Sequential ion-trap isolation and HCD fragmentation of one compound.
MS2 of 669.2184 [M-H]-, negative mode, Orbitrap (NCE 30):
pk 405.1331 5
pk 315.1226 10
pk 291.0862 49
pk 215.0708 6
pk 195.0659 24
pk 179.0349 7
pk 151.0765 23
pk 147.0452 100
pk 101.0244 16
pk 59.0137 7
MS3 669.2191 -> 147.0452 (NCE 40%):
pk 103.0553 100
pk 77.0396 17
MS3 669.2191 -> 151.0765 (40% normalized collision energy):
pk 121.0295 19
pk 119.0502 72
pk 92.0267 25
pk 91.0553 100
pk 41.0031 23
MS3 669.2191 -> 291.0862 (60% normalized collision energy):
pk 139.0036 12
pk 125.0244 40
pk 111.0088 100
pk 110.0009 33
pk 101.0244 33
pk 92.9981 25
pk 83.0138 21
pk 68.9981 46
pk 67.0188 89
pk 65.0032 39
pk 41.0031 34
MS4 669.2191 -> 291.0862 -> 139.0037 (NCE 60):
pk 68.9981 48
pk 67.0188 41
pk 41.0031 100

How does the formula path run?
C34H37O14- -(C25H30O12)-> C9H7O2-
C34H37O14- -(C25H26O12)-> C9H11O2-
C34H37O14- -(C19H22O8)-> C15H15O6- -(C9H12O2)-> C6H3O4-
Q: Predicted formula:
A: C34H38O14
Q: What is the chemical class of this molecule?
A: Prenol lipids / Terpene glycosides
Q: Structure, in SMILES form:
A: COC(=O)C1=COC(OC2OC(CO)C(O)C(O)C2O)C(=CCOC(=O)C=Cc2ccccc2)C1CC(=O)OCCc1ccc(O)cc1
